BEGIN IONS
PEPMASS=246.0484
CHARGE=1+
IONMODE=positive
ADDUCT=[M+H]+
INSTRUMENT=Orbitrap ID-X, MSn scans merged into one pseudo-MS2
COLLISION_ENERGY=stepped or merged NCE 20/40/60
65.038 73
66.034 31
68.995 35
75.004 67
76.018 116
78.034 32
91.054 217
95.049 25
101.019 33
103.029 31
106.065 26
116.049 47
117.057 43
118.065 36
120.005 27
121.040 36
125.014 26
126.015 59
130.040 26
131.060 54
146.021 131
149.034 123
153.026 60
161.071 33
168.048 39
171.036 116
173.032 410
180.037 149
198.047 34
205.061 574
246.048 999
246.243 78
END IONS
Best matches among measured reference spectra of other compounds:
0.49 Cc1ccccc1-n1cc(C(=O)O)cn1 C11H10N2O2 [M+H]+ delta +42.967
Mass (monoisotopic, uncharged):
245.0412
Possible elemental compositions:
C9H6F3N3O2 (-0.4 ppm), C8H17Cl2NOS (+1.4 ppm), C10H10F2NO2P (-2.4 ppm), C6H13ClFN3O2S (+4.2 ppm), C12H8FN3S (-4.8 ppm); 13 CHNOPSFCl formulas within 5 ppm
Which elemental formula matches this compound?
C9H6F3N3O2
What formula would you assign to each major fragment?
198.047 C8H6F2N3O+; 180.037 C8H4F2N3+; 68.995 CF3+
Name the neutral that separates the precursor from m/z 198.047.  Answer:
CHFO
Output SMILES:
Cc1cc(C(F)(F)F)n2nc(C(=O)O)cc2n1
